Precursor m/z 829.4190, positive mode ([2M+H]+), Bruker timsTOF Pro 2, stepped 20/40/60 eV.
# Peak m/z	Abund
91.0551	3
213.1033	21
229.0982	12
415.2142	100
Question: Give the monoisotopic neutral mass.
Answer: 414.2056
Question: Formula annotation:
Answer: C25H26N4O2
Question: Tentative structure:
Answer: Cc1nn(Cc2ccccc2)c(C)c1C(=O)N1CCC(c2nc3ccccc3o2)CC1
